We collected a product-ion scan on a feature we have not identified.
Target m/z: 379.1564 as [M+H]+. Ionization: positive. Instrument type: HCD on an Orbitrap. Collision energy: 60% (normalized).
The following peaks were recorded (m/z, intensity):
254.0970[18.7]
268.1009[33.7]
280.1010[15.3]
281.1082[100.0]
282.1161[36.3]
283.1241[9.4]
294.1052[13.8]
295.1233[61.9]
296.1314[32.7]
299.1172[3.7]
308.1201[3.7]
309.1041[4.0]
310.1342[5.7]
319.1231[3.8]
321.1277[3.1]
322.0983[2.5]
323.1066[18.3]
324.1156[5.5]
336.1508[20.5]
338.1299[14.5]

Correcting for [M+H]+, the parent compound comes out at 379.1564 - 1.0073 = 378.1491 Da.
Against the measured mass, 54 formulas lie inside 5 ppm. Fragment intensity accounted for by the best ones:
C14H27N4O4PS +0.2 ppm, 98%
C13H23FN6O4S +1.5 ppm, 99%
C9H28ClN8O2PS +2.4 ppm, 99%
C24H18N4O +2.8 ppm, 99%
C16H19F5N4O +3.2 ppm, 100%
Result: C24H18N4O (+2.8 ppm, RDBE 18). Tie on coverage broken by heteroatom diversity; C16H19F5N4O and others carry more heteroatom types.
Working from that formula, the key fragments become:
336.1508 C23H18N3+, loss of isocyanic acid (CHNO)
323.1066 C21H13N3O+, loss of C3H6N
296.1314 C21H16N2+, loss of C3H3N2O
295.1233 C21H15N2+, loss of C3H4N2O
282.1161 C20H14N2+, loss of C4H5N2O
281.1082 C20H13N2+, loss of C4H6N2O
268.1009 C19H12N2+, loss of C5H7N2O
Each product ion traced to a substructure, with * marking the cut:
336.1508 *Cc1c(*)c2c3ccccc3n(C)c2c2c1c1ccccc1n2CCC#N
323.1066 *n1c2ccccc2c2c3c(c4c5ccccc5n(C)c4c21)C(=O)NC3
The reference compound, Cn1c2ccccc2c2c3c(c4c5ccccc5n(CCC#N)c4c21)CNC3=O, has the formula C24H18N4O.
Chemotaxonomic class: Carbazoles
